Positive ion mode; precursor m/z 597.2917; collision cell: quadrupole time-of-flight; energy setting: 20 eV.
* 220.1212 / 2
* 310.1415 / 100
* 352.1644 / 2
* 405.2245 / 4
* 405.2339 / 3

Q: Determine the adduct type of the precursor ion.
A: [2M+Na]+
Q: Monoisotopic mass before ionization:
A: 287.1521
Q: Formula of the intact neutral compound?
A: C17H21NO3
Q: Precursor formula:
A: C34H42N2NaO6+
